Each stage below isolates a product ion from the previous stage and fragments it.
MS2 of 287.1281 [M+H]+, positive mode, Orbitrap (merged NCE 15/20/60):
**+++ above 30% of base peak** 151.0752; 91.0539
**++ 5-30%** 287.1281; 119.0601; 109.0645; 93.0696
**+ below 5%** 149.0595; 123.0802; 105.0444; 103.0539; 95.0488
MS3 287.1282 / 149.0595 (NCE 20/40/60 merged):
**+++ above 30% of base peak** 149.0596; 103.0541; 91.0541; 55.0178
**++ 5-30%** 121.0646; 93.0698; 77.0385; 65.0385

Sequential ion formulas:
C17H19O4+, minus C8H10O2 gives C9H9O2+
- Give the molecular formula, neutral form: C17H18O4
- Structure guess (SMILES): COc1cccc(OC)c1CCC(=O)c1ccc(O)cc1
- Name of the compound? Cochinchinenin A
